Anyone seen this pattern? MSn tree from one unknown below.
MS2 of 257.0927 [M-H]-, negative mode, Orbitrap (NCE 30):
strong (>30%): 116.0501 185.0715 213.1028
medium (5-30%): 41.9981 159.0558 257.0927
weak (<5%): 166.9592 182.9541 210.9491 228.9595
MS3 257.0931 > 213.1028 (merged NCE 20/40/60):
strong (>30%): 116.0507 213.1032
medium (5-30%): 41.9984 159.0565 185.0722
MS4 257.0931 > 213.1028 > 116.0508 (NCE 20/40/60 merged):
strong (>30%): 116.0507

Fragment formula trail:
C14H13N2O3- -(CO2)-> C13H13N2O- -(C5H7NO)-> C8H6N-
FORMULA	C14H14N2O3
SMILES	O=C(NC1(C(=O)O)CCC1)c1cc2ccccc2[nH]1
NAME	1-(1H-indole-2-amido)cyclobutane-1-carboxylic acid
